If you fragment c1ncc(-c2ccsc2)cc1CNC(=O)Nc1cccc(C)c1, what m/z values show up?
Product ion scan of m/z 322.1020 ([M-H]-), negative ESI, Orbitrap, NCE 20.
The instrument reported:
106.066[100] (C7H8N-);187.032[18] (C10H7N2S-);215.028[72] (C11H7N2OS-)
